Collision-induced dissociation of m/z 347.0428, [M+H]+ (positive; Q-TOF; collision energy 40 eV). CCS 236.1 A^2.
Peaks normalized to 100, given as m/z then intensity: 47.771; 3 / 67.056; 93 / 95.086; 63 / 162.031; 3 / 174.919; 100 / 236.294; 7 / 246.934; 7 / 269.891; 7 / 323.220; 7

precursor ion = C13H20BrN2O2S+
fragments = 95.086 C7H11+, 67.056 C5H7+
formula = C13H19BrN2O2S
rdbe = 5
smiles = CC1(C)CC(NC(=O)NCc2ccc(Br)s2)CCO1
